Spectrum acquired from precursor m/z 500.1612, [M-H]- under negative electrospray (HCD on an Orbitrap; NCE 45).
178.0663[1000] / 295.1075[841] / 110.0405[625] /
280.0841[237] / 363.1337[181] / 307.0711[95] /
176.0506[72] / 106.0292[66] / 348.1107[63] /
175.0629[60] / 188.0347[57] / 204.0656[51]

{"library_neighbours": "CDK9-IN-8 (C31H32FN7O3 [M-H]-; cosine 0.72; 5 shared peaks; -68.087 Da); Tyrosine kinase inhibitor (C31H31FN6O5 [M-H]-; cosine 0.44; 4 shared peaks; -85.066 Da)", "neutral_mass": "501.1700", "formula": "C28H24FN3O5", "name": "Cabozantinib", "smiles": "COc1cc2nccc(Oc3ccc(NC(=O)C4(C(=O)Nc5ccc(F)cc5)CC4)cc3)c2cc1OC"}
